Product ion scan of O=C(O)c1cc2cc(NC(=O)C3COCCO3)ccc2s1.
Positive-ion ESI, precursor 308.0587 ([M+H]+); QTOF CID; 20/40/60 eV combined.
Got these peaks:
LARGE | 194.0274,87.0445,308.0589
MEDIUM | 192.0119,150.0376,165.0011,149.0296,106.0653
SMALL | 176.0166,137.0059,148.0222,133.0110,204.0123,121.0107,117.0577,130.0658,174.0371,147.0262,173.0303
CCS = 172.0
